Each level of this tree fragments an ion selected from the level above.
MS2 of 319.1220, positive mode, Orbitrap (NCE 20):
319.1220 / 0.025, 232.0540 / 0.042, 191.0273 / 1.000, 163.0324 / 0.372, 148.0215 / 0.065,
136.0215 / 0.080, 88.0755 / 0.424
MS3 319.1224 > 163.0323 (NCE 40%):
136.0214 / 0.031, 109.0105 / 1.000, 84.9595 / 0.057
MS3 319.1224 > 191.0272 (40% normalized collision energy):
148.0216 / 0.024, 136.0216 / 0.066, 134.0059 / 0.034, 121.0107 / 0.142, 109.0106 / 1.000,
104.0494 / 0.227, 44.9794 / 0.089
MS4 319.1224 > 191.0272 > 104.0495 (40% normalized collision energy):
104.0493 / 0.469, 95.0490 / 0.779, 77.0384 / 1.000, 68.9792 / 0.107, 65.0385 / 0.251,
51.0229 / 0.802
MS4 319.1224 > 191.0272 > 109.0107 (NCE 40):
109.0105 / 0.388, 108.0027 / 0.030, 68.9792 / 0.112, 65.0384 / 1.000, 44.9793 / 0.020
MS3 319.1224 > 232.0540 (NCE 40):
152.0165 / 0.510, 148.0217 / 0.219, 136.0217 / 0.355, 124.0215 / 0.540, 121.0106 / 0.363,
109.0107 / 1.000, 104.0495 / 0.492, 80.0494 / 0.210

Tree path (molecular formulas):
C15H19N4O2S+ -(C7H12N2O2)-> C8H7N2S+
C15H19N4O2S+ -(C4H9NO)-> C11H10N3OS+
Adduct: [M+H]+
Formula: C15H18N4O2S
Smiles: Cc1nc(C#N)c(NCC(c2cccs2)N2CCOCC2)o1
